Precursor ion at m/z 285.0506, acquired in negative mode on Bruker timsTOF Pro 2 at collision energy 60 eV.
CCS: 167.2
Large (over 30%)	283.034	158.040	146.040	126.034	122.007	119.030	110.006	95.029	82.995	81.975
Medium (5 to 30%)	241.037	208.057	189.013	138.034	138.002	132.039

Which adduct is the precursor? [M-H]-
Candidate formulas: C15H11FN2OS (+0.9 ppm), C10H11F5N2S (+5.5 ppm), C11H20Cl2O2S (+6.2 ppm); 48 CHNOPSFCl formulas within 10 ppm
Formula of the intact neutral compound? C15H11FN2OS
Identify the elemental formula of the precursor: C15H10FN2OS-
Main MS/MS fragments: 189.013 C9H5N2OS-, 119.030 C8H4F-
Report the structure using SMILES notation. Cc1csc2[nH]c(C=Cc3cccc(F)c3)nc(=O)c12
